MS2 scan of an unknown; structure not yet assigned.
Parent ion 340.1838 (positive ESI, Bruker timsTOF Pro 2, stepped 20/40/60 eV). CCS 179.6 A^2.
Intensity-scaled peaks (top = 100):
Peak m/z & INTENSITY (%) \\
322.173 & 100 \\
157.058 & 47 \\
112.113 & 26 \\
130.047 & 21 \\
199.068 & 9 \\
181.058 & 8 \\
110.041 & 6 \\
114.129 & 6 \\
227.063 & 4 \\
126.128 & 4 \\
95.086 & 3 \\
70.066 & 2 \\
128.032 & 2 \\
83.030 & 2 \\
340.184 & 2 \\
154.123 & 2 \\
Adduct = [M+H]+
Neutral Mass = 339.1758
Precursor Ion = C17H24F2N3O2+
Neutral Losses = H2O (water) to 322.173
Formula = C17H23F2N3O2
Smiles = CC(=O)Nc1cc(F)c(F)cc1NCC(=O)N1C(C)CCCC1C
Name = N-(2-{[2-(2,6-dimethylpiperidin-1-yl)-2-oxoethyl]amino}-4,5-difluorophenyl)acetamide
